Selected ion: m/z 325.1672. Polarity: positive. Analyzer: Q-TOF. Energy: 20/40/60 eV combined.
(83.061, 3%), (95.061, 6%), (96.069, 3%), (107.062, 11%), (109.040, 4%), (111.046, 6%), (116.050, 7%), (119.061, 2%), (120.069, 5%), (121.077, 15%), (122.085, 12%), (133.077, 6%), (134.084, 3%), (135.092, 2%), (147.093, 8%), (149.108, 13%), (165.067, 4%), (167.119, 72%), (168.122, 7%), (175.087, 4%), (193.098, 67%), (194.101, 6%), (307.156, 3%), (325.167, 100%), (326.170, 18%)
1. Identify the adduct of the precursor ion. [M+H]+
2. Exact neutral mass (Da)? 324.1586
3. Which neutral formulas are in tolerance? C13H23F3N4S (+1.1 ppm), C18H20N4O2 (+4.0 ppm), C13H18F2N8 (-7.2 ppm); 32 CHNOPSFCl formulas within 10 ppm
4. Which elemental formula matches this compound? C18H20N4O2
5. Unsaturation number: 11
6. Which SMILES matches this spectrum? Cn1ccnc1C1OCCCC1C(=O)NCc1cccc(C#N)c1
7. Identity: (2R,3R)-N-[(3-cyanophenyl)methyl]-2-(1-methyl-1H-imidazol-2-yl)oxane-3-carboxamide
